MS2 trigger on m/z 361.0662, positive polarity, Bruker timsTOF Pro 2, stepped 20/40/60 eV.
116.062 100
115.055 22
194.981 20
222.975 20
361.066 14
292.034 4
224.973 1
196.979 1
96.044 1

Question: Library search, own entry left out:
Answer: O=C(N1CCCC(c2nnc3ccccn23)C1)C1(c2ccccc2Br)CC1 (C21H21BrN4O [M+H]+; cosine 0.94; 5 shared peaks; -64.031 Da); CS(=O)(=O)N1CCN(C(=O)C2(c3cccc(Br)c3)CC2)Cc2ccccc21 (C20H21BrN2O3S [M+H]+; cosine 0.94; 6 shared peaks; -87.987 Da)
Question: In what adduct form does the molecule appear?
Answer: [M+H]+
Question: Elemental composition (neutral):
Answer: C16H17BrN4O
Question: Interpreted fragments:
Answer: 292.034 C14H15BrNO+, 222.975 C10H8BrO+, 194.981 C9H8Br+, 116.062 C9H8+, 115.055 C9H7+
Question: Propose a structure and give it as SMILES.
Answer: O=C(N1CCC(n2cncn2)C1)C1(c2ccccc2Br)CC1
